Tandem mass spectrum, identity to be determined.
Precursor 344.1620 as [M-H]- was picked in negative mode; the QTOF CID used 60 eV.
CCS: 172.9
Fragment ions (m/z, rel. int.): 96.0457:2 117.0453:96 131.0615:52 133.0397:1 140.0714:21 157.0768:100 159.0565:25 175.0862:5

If [M-H]- is correct, the neutral compound is 344.1620 + 1.0073 = 345.1693 Da.
Mass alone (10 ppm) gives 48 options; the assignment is C18H23N3O4, error +1.2 ppm, RDBE 9.
Fragment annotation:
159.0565 C9H7N2O-, loss of C9H15NO3
157.0768 C10H9N2-, loss of C8H13NO4
140.0714 C7H10NO2-, loss of C11H12N2O2
131.0615 C8H7N2-, loss of C10H15NO4
117.0453 C7H5N2-, loss of C11H17NO4
Compound: CC1(C)C(=O)Nc2ccccc2N1C(=O)CN1CCCC(C(=O)O)C1; Formula: C18H23N3O4
